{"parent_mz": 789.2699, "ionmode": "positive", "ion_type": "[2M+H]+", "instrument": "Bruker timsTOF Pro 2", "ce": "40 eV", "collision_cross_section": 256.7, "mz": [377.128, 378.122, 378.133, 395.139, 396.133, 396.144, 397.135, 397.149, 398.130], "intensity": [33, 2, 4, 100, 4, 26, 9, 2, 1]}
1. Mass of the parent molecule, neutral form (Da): 394.1311
2. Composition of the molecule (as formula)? C17H22N4O5S
